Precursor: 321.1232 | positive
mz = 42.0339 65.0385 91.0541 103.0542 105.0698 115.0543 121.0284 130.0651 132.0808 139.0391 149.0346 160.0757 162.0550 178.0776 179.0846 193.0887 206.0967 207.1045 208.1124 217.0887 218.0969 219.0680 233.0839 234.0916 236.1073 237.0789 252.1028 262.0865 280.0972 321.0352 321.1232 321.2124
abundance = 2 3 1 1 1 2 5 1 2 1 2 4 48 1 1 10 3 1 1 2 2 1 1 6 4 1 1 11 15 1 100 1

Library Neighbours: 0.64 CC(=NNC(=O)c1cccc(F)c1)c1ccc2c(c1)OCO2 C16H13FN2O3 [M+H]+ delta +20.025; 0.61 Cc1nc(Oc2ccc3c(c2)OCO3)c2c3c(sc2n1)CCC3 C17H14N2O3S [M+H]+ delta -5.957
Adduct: [M+H]+
Formula: C19H16N2O3
Precursor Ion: C19H17N2O3+
Fragments: 121.0284 C7H5O2+
Smiles: Cc1nc(=O)c(-c2ccccc2)c(C)n1-c1cccc(C(=O)O)c1
Instrument: Orbitrap ID-X
Collision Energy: stepped or merged NCE 20/45/60
